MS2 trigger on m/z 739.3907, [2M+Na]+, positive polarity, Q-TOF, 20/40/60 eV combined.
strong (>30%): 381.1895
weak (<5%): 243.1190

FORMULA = C19H26N4O3
PRECURSOR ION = C38H52N8NaO6+
